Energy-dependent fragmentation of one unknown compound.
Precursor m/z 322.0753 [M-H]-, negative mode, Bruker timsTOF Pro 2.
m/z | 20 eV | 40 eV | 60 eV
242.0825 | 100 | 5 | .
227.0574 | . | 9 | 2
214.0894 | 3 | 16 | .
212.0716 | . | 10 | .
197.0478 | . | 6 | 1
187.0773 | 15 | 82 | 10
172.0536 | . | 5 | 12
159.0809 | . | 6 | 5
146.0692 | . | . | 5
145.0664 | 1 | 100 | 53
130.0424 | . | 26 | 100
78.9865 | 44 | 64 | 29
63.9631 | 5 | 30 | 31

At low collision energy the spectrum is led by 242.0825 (C14H12NO3-); at high energy, 130.0424 (C9H6O-) takes over.
- What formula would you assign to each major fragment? 242.0825 C14H12NO3-, 212.0716 C13H10NO2-, 187.0773 C12H11O2-, 172.0536 C11H8O2-, 145.0664 C10H9O-, 130.0424 C9H6O-, 78.9865 CH3O2S-, 63.9631 O2S-
- Empirical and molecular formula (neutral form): C15H17NO5S
- SMILES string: CCc1ccc2occ(C(=O)NC3CS(=O)(=O)CC3O)c2c1
